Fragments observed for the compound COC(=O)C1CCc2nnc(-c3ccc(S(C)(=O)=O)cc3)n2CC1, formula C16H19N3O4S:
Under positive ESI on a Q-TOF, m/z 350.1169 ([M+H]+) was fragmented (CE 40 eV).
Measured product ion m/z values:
Mz: [350.1170, 318.0903, 292.0930, 290.0962, 271.1315, 262.0641, 239.1060, 236.0492, 211.1108, 196.0872, 182.0274, 109.0765]
I: [40.1, 7.1, 7.3, 100.0, 31.4, 3.7, 2.1, 6.1, 42.2, 5.1, 4.6, 2.8]
annotation: ["C16H20N3O4S+", "C15H16N3O3S+", null, "C14H16N3O2S+", "C15H17N3O2+", "C12H12N3O2S+", null, "C10H10N3O2S+", null, "C12H10N3+", null, null]
Ion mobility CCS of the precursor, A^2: 187.6
